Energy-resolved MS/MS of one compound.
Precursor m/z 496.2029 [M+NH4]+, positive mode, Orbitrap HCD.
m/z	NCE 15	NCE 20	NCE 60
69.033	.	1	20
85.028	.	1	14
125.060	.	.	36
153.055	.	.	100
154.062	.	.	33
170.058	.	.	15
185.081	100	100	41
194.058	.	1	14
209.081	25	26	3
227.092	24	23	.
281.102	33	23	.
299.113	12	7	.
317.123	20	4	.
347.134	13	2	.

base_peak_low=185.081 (C9H13O4+); base_peak_high=153.055 (C8H9O3+)
Empirical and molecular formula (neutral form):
C20H30O13
What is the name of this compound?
(2R,3S,4S,5R,6S)-2-[(3,4,5-trihydroxyoxan-2-yl)oxymethyl]-6-(3,4,5-trimethoxyphenoxy)oxane-3,4,5-triol
SMILES:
COc1cc(OC2OC(COC3OCC(O)C(O)C3O)C(O)C(O)C2O)cc(OC)c1OC
